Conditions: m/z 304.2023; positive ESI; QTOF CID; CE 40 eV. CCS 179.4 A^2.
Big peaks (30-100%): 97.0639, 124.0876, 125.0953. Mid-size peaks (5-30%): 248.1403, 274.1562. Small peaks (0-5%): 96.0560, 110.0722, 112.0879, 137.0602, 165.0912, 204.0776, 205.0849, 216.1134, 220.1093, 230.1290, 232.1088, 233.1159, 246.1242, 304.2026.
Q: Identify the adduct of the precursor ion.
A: [M+H]+
Q: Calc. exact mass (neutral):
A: 303.1947
Q: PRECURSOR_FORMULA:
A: C17H26N3O2+
Q: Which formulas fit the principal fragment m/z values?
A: 248.1403 C13H18N3O2+; 124.0876 C6H10N3+; 97.0639 C6H9O+
Q: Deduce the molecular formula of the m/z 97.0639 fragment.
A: C6H9O+
Q: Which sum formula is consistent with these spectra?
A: C17H25N3O2
Q: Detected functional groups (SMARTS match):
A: methoxy, benzene ring
Q: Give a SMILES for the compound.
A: CCn1c(C)nnc1COc1ccc(OC)cc1C(C)(C)C
